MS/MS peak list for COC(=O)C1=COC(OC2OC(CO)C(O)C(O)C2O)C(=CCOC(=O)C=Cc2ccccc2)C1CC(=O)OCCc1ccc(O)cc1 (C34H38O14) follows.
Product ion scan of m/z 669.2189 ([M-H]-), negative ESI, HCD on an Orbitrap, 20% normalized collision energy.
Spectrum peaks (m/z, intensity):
59.014	4
89.024	3
101.024	13
127.040	2
147.045	100
151.076	8
179.035	10
179.055	3
195.066	9
215.071	4
291.086	98
315.122	41
359.111	20
405.132	16
507.166	4
